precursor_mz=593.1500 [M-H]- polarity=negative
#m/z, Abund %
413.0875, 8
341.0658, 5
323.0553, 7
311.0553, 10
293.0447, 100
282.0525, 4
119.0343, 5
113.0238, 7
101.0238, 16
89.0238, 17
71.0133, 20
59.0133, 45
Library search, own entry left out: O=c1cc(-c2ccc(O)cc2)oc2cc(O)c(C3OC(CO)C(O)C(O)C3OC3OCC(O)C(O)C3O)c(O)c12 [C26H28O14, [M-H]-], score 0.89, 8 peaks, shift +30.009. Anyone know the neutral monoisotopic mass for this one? 594.1585. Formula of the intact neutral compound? C27H30O15. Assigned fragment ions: 293.0447 C17H9O5-, 101.0238 C4H5O3-, 89.0238 C3H5O3-, 71.0133 C3H3O2-, 59.0133 C2H3O2-. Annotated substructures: phenol, alcohol, glycoside, benzene ring. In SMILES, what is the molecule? c1cc(O)ccc1-c1cc(=O)c2c(O)c(C3OC(CO)C(O)C(O)C3OC3OC(CO)C(O)C(O)C3O)c(O)cc2o1. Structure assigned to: Meloside A. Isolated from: Cucumis sativus, Cucumis melo. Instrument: Orbitrap ID-X. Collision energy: NCE 45%.
